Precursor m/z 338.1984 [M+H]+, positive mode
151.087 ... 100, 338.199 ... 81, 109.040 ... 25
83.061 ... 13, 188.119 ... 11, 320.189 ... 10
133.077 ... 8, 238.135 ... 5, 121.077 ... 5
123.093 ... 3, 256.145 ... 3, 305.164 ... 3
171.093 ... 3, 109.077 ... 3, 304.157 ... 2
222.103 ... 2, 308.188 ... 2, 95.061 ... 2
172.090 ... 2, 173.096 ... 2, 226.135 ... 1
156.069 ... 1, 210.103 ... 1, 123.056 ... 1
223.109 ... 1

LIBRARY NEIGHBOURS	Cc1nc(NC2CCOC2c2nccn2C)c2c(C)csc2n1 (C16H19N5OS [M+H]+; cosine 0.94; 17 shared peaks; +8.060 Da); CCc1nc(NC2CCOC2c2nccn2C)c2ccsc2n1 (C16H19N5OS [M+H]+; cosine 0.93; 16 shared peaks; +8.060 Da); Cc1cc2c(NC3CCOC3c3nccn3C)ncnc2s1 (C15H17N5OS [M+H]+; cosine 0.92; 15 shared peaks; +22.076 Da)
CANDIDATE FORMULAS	C19H23N5O (+2.6 ppm), C11H27N7O3S (+4.5 ppm), C14H29FN3O3P (-5.7 ppm), C16H29F2NO2S (+7.2 ppm); 22 CHNOPSFCl formulas within 10 ppm
FORMULA	C19H23N5O
SMILES	CC(C)c1ccc2ncnc(NC3CCOC3c3nccn3C)c2c1
INSTRUMENT	Bruker timsTOF Pro 2
COLLISION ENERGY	20/40/60 eV combined
CCS	183.7
